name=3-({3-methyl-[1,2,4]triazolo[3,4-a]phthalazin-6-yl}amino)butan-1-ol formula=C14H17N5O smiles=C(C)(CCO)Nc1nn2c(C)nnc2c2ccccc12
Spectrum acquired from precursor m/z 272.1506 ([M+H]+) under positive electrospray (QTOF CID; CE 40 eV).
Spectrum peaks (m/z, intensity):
above 30% of base peak:
131.0608, 200.0935 [C10H10N5+]
5-30%:
103.0420, 104.0497, 129.0451, 130.0527, 159.0671, 171.0791, 172.0859, 185.0825 [C10H9N4+], 226.1093 [C12H12N5+], 272.1504 [C14H18N5O+]
